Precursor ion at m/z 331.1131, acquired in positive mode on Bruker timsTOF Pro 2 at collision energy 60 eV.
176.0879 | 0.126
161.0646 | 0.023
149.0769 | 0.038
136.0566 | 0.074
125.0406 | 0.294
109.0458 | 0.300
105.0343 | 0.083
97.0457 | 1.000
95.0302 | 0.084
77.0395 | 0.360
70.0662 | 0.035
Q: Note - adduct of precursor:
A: [M+H]+
Q: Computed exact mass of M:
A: 330.1050
Q: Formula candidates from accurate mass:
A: C14H17ClF2N4O (-0.2 ppm), C11H20F2N2O5S (-0.8 ppm), C14H19FN2O4S (+2.6 ppm), C16H20ClFO4 (+7.3 ppm), C11H23FN2O4S2 (-7.6 ppm); 75 CHNOPSFCl formulas within 10 ppm
Q: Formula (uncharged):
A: C14H19FN2O4S
Q: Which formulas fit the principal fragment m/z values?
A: 176.0879 C11H11FN+, 125.0406 C7H6FO+, 109.0458 C7H6F+, 97.0457 C6H6F+, 95.0302 C6H4F+
Q: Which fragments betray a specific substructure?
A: 109.0458 = fluorobenzyl, 70.0662 = pyrrolinium (proline/pyrrolidine immonium)
Q: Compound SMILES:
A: CCNS(=O)(=O)C1CCN(C(C(=O)O)c2ccccc2F)C1
